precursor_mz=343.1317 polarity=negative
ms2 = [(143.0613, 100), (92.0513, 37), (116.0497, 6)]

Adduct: [M-H]-
Neutral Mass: 344.1386
Candidate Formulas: C19H16N6O (+1.2 ppm), C9H22FN6O5P (+4.8 ppm), C15H22ClFN4O2 (-7.4 ppm); 69 CHNOPSFCl formulas within 10 ppm
Formula: C19H16N6O
Fragments: 143.0613 C9H7N2-; 92.0513 C6H6N-
Smiles: c1(NC(=O)c2ccn(-c3ccccc3)n2)ccc(-c2nncn2C)cc1
Instrument: Bruker timsTOF Pro 2
Collision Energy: 40 eV
Ccs: 196.8
